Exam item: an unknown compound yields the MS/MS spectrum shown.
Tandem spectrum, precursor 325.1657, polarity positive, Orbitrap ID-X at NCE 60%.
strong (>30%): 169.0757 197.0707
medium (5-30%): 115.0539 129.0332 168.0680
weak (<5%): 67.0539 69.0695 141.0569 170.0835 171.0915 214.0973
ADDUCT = [M+H]+
NEUTRAL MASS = 324.1586
PRECURSOR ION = C18H21N4O2+
FRAGMENTS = 197.0707 C12H9N2O+; 169.0757 C11H9N2+; 168.0680 C11H8N2+; 129.0332 C9H5O+
FORMULA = C18H20N4O2
RDBE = 11
GROUPS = amide, benzene ring
SMILES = Cc1ccc(-c2ccc(C(=O)NC3CCC(C(N)=O)C3)cc2)nn1
